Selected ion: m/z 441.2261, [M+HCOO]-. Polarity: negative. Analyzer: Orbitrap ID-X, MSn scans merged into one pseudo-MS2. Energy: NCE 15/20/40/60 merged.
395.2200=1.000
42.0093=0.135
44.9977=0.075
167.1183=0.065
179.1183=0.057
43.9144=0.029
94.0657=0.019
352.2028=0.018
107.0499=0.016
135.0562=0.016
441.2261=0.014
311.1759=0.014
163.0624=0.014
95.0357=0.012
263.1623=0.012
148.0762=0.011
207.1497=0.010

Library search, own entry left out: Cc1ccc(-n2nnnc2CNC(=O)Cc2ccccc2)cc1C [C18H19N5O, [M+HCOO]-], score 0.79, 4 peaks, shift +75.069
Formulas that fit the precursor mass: C12H30FN10O2P (+1.0 ppm), C21H28N6O2 (+1.3 ppm), C19H33N4O3P (-2.9 ppm), C20H33ClN4O2 (-3.3 ppm), C16H29ClN10 (+3.5 ppm); 30 CHNOPSFCl formulas within 5 ppm
Which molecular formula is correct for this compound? C21H28N6O2
From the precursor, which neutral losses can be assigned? CH2O2 (formic acid from the adduct) to 395.2200
Name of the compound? N-[1-(3-phenylpropanoyl)piperidin-4-yl]-5H,6H,7H,8H,9H-[1,2,3,4]tetrazolo[1,5-a]azepine-7-carboxamide
Output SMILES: C1CC(NC(=O)C2CCc3nnnn3CC2)CCN1C(=O)CCc1ccccc1
